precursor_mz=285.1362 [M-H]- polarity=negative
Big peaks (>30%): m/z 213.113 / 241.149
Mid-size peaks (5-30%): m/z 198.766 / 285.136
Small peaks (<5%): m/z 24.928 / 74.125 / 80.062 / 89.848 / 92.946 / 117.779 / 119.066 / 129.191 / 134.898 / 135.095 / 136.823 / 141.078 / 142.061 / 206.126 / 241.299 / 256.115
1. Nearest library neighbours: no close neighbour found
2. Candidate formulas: C15H18N4O2 (+1.7 ppm), C14H23ClN2O2 (-4.6 ppm), C7H23ClN8S (-7.0 ppm); 22 CHNOPSFCl formulas within 10 ppm
3. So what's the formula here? C15H18N4O2
4. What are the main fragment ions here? 213.113 C12H13N4-
5. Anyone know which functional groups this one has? carboxylic acid, pyrazole, pyrimidine
6. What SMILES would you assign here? Cc1n[nH]c(C)c1C=Cc1ncc(C(=O)O)c(C(C)C)n1
7. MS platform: Bruker timsTOF Pro 2
8. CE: 20 eV
9. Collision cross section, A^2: 273.6
